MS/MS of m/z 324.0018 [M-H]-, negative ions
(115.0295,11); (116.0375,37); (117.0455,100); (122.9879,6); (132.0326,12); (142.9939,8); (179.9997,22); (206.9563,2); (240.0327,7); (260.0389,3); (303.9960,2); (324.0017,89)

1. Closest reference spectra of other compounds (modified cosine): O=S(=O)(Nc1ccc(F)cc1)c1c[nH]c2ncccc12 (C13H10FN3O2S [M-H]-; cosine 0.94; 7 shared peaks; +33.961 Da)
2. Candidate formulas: C11H3ClF3N7 (+0.1 ppm), C10H12FNO6S2 (+0.2 ppm), C13H9ClFN3O2S (+0.8 ppm), C10H8Cl2F3N5 (-5.6 ppm); 86 CHNOPSFCl formulas within 10 ppm
3. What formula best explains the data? C13H9ClFN3O2S
4. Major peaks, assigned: 122.9879 C6H2ClN-, 117.0455 C7H5N2-, 116.0375 C7H4N2-, 115.0295 C7H3N2-
5. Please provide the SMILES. O=S(=O)(Nc1ccc(Cl)cc1F)c1c[nH]c2ncccc12
6. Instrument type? Bruker timsTOF Pro 2
7. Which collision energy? stepped 20/40/60 eV
8. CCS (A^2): 174.2
